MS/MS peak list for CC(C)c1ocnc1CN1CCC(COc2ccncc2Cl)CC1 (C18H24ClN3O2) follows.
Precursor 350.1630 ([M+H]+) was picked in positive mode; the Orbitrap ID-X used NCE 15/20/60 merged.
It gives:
- ABUNDANT (above 30% of base peak): 221.1648 [C13H21N2O+]
- LESS ABUNDANT (5-30%): 82.0283 [C4H4NO+]; 98.0960 [C6H12N+]; 124.0753 [C7H10NO+]
- LOW ABUNDANCE (below 5%): 43.0176 [C2H3O+]; 54.0335 [C3H4N+]; 69.0694 [C5H9+]; 79.0538 [C6H7+]; 96.0440 [C5H6NO+]; 96.0803 [C6H10N+]; 97.0644 [C6H9O+]; 350.1616 [C18H25ClN3O2+]
